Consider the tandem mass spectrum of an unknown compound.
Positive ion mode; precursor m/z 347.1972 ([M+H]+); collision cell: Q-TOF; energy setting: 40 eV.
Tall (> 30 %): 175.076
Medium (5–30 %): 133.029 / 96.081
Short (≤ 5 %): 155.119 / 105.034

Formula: C19H26N2O4
Smiles: CNC(=O)CC1(O)CCCN(C(=O)c2cccc3c2OCC3(C)C)C1
